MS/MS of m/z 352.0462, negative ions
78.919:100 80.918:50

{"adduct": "[M-H]-", "formula": "C15H17BrFN3O", "fragments": "78.919 Br-", "smiles": "Brc1cc(F)ccc1CN1CC(OC)CC1c1ncc[nH]1", "name": "2-[(4R)-1-[(2-bromo-4-fluorophenyl)methyl]-4-methoxypyrrolidin-2-yl]-1H-imidazole", "instrument": "Bruker timsTOF Pro 2", "collision_energy": "60 eV", "ccs": "171.3"}
